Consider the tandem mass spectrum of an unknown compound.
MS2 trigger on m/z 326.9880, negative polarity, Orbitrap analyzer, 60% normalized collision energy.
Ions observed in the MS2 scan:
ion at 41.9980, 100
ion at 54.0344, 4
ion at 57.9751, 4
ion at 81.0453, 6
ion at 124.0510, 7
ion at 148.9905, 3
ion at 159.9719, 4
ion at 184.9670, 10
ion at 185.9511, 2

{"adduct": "[M-H]-", "formula": "C12H10Cl2N4OS", "groups": "amide; aniline nitrogen; benzene ring; pyrazole; aryl chloride", "smiles": "Cn1nccc1C(=O)NC(=S)Nc1cc(Cl)cc(Cl)c1"}
